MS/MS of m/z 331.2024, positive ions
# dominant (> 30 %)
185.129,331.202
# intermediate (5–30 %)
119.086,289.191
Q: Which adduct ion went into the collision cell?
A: [M+H]+
Q: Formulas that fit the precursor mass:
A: C19H26N2O3 (+2.4 ppm), C17H28F2N2S (+3.0 ppm), C18H31ClO3 (-3.2 ppm), C17H23FN6 (-5.1 ppm), C16H30N2O3S (-7.8 ppm); 26 CHNOPSFCl formulas within 10 ppm
Q: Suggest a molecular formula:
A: C19H26N2O3
Q: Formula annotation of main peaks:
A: 289.191 C17H25N2O2+; 185.129 C9H17N2O2+; 119.086 C9H11+
Q: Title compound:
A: 1-{4-acetyl-octahydro-2H-pyrido[4,3-b][1,4]oxazin-6-yl}-2-(2,6-dimethylphenyl)ethan-1-one
Q: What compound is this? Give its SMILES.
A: CC(=O)N1CCOC2CCN(C(=O)Cc3c(C)cccc3C)CC21
Q: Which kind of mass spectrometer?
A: Bruker timsTOF Pro 2
Q: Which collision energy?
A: 20 eV
Q: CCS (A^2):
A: 177.5
